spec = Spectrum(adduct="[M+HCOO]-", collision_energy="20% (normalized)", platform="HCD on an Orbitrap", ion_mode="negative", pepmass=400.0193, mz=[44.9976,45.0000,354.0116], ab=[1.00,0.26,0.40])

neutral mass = 355.0208
formula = C18H14BrNO2
groups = amide, benzene ring, aryl bromide
smiles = O=C(NCc1ccccc1)C1=Cc2cc(Br)ccc2OC=C1
